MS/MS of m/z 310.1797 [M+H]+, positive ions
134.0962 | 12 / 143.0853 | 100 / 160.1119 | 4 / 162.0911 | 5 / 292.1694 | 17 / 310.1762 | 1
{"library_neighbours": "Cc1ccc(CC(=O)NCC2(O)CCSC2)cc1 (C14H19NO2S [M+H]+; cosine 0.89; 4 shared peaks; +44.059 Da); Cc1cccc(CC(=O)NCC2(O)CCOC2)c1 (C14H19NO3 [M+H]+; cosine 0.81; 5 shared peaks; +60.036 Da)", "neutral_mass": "309.1729", "formula": "C20H23NO2", "fragments": "292.1694 C20H22NO+, 162.0911 C10H12NO+, 160.1119 C11H14N+, 143.0853 C11H11+, 134.0962 C9H12N+", "smiles": "Cc1cccc(CC(=O)NCC2(O)CCc3ccccc3C2)c1", "instrument": "Orbitrap ID-X", "collision_energy": "NCE 20"}
